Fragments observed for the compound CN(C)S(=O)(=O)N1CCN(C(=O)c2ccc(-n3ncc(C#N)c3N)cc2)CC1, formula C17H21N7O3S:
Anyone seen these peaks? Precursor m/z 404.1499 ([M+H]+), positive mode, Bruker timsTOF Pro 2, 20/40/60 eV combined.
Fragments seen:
# major
211.062 [C11H7N4O+]
# moderate
118.053 129.046 156.056 [C9H6N3+] 183.067 [C10H7N4+] 404.151 [C17H22N7O3S+]
# minor
182.059
